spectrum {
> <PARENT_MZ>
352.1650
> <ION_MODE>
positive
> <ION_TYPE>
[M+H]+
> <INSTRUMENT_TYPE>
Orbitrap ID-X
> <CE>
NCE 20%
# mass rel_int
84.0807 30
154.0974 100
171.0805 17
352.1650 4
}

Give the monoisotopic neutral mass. 351.1583. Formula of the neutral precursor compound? C20H21N3O3. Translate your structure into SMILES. COc1ccc2cccc(CC(=O)N3CCCCC3c3ncon3)c2c1.
